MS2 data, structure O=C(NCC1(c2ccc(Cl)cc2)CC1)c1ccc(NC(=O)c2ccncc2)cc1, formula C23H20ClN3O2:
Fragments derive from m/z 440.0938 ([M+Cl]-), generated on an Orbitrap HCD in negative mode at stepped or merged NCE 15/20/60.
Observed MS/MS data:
m/z (Th), Height, assignment
41.998, 0.08, CNO-
92.050, 0.13, C6H6N-
118.029, 0.05, C7H4NO-
122.024, 0.07, 
161.035, 0.06, C8H5N2O2-
178.042, 0.02, C10H9ClN-
196.063, 0.11, 
197.071, 0.04, C12H9N2O-
206.037, 0.03, C11H9ClNO-
210.079, 0.02, 
240.077, 0.05, C13H10N3O2-
252.077, 0.09, C14H10N3O2-
325.074, 0.07, C18H14ClN2O2-
404.116, 1.00, C23H19ClN3O2-
